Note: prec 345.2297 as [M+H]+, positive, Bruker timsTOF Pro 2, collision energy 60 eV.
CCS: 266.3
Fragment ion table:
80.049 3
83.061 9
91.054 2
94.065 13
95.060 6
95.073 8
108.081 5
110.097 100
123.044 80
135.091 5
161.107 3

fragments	123.044 C7H7O2+, 110.097 C7H12N+, 94.065 C6H8N+
formula	C19H28N4O2
smiles	Cc1coc(C)c1C(=O)N(C)CC1CCCN(C)C1c1cncn1C
